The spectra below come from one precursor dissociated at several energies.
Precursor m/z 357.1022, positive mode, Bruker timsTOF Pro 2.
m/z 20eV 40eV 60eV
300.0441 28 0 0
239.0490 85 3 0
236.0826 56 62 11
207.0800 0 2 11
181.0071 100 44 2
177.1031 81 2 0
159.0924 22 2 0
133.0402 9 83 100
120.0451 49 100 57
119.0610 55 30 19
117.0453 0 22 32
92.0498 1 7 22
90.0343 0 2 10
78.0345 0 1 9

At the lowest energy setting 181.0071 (C7H5N2O2S+) is the base peak; at the highest, 133.0402 (C7H5N2O+) is.
In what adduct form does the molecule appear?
[M+H]+
What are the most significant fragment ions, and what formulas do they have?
300.0441 C14H10N3O3S+, 239.0490 C10H11N2O3S+, 181.0071 C7H5N2O2S+, 177.1031 C10H13N2O+, 159.0924 C10H11N2+, 133.0402 C7H5N2O+, 120.0451 C7H6NO+, 119.0610 C7H7N2+
Predicted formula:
C17H16N4O3S
Proposed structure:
C=CCNC(=O)c1ccccc1NS(=O)(=O)c1c[nH]c2ncccc12
